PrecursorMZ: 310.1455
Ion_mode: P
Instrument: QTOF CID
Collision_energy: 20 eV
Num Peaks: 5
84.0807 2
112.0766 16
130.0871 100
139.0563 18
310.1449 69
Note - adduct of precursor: [M+H]+. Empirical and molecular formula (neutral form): C16H20FNO4. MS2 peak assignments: 139.0563 C8H8FO+; 130.0871 C6H12NO2+; 112.0766 C6H10NO+. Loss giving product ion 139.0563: C8H13NO3. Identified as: 1-[3-(3-fluoro-4-methoxyphenyl)propanoyl]piperidine-4-carboxylic acid. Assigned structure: COc1ccc(CCC(=O)N2CCC(C(=O)O)CC2)cc1F.
